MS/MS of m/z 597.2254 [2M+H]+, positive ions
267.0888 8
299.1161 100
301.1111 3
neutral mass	298.1084
formula	C14H19ClN2O3
fragments	299.1161 C14H20ClN2O3+; 267.0888 C13H16ClN2O2+
groups	amide, methoxy, secondary amine, benzene ring, morpholine, aryl chloride
smiles	C(=O)(NCC(OC)c1ccccc1Cl)C1COCCN1
instrument	Bruker timsTOF Pro 2
collision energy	20 eV
ccs	233.9
